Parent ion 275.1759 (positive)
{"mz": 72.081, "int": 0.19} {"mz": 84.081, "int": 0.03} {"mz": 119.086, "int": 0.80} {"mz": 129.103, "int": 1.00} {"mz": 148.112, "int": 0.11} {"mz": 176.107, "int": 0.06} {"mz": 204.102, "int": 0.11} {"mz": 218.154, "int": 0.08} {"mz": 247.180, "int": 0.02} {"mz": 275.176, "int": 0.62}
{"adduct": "[M+H]+", "candidate_formulas": "C9H22N8S (-0.7 ppm), C16H22N2O2 (+1.8 ppm), C14H27O3P (-4.2 ppm), C15H27ClO2 (-4.9 ppm), C11H22F4N2O (+6.6 ppm); 8 CHNOPSFCl formulas within 10 ppm", "formula": "C16H22N2O2", "fragments": "129.103 C6H13N2O+; 119.086 C9H11+; 72.081 C4H10N+", "smiles": "Cc1ccccc1C(C)C(=O)N1CC(=O)NCC1(C)C", "name": "5,5-dimethyl-4-[2-(2-methylphenyl)propanoyl]piperazin-2-one", "instrument": "Bruker timsTOF Pro 2", "collision_energy": "20 eV", "ccs": "163.4"}
